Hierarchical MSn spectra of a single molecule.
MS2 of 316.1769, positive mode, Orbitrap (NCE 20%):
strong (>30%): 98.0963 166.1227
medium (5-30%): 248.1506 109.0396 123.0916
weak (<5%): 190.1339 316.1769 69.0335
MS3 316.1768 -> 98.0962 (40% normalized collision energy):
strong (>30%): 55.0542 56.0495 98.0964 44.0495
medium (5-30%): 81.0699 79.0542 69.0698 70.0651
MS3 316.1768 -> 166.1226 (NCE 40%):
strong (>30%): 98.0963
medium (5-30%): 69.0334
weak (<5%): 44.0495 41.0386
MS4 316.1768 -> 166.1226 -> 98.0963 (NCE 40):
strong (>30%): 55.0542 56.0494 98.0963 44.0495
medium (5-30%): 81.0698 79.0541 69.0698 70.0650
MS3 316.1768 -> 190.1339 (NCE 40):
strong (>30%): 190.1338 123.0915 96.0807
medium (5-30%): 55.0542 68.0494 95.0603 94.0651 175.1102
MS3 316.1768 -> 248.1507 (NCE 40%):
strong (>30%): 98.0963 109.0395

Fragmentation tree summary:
C16H22N5O2+ -(C10H10N4O2)-> C6H12N+
C16H22N5O2+ -(C6H6N4O)-> C10H16NO+ -(C4H4O)-> C6H12N+
C16H22N5O2+ -(C5H6N2O2)-> C11H16N3+
C16H22N5O2+ -(C4H4O)-> C12H18N5O+
Which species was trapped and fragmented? [M+H]+. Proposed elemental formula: C16H21N5O2. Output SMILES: Cn1cc(-c2nc(C3CCCCCN3C(=O)C3CC3)no2)cn1.
